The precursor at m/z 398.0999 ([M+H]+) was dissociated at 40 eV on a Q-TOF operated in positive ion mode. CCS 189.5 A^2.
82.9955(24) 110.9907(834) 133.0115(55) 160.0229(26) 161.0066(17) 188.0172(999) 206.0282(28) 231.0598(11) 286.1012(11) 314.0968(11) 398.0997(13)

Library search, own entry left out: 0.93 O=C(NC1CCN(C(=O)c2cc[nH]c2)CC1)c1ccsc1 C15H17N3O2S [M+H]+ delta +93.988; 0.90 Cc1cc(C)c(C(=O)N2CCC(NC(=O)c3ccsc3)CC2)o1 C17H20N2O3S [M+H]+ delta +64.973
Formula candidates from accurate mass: C20H19N3O2S2 (+1.9 ppm), C17H17F2N3O4S (+4.6 ppm), C22H17F2NO2S (-5.5 ppm); 179 CHNOPSFCl formulas within 10 ppm
Based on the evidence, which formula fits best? C20H19N3O2S2
Give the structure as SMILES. O=C(c1ccsc1)N1CCCN(C(=O)c2ncsc2-c2ccccc2)CC1
